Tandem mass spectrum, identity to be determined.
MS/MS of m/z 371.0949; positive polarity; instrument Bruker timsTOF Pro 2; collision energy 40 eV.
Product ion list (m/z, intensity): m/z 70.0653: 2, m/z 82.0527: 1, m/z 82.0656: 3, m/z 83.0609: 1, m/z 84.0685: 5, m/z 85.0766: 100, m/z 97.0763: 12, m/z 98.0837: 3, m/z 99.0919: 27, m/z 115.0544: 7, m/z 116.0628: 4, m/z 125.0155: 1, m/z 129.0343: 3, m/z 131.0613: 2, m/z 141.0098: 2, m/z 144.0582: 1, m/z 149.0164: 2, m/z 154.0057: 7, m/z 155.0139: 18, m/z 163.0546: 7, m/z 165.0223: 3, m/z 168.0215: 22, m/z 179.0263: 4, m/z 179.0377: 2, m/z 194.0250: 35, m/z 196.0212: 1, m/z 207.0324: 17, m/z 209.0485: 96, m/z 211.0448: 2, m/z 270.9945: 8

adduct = [M+H]+
formula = C15H19ClN4O3S
smiles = COc1ccc(Cl)cc1-n1cc(S(=O)(=O)N2CCNC(C)C2)cn1
